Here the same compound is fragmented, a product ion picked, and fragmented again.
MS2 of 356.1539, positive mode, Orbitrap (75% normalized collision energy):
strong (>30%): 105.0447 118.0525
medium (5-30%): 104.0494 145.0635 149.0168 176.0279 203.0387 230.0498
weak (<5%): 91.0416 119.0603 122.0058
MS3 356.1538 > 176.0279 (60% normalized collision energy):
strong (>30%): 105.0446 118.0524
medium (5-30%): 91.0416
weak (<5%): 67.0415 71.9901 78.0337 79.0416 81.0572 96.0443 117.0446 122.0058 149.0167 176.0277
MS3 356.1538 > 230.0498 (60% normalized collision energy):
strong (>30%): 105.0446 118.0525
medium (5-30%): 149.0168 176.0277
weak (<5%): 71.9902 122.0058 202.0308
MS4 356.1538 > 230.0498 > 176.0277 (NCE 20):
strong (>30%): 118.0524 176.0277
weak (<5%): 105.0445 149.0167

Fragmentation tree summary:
C18H22N5OS+ -(C8H14O)-> C10H8N5S+ -(C2H2N2)-> C8H6N3S+
adduct	[M+H]+
formula	C18H21N5OS
smiles	c1cncc(-c2cn3nc(N4CCOC5(CCCCC5)C4)sc3n2)c1
